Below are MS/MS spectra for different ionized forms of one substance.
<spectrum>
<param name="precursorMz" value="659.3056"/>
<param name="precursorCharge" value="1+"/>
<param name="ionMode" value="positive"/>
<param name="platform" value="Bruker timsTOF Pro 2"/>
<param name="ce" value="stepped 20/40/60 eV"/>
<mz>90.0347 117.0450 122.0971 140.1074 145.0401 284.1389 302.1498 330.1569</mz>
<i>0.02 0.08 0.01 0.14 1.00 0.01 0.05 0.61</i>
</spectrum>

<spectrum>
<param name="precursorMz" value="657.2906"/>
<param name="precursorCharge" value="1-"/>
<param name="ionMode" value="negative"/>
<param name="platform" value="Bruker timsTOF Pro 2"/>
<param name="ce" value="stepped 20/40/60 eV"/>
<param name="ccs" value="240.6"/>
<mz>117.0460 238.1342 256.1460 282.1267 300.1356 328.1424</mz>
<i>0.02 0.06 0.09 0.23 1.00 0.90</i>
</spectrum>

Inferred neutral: 329.1492 from 659.3056 as [2M+H]+; 329.1489 from 657.2906 as [2M-H]-
{"formula": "C16H19N5O3", "fragments": "from the [2M-H]- precursor, 328.1424 C16H18N5O3-", "smiles": "O=C(O)CCC1CCCCN1C(=O)c1cccc(-n2cnnn2)c1"}
